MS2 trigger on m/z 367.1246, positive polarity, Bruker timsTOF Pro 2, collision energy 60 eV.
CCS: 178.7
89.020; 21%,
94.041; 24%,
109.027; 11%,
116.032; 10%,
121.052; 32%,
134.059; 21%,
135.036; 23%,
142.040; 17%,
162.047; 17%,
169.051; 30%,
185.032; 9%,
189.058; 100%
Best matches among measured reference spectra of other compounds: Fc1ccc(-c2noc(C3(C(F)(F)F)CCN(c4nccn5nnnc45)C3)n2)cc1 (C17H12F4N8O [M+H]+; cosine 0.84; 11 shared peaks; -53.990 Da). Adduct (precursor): [M+H]+. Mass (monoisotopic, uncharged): 366.1164. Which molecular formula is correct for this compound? C14H13F3N8O. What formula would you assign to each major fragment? 134.059 C8H8NO+; 109.027 C4H4F3+; 89.020 C4H3F2+. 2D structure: FC(F)(F)C1(c2nc(C3CC3)no2)CCN(c2nccn3nnnc23)C1.
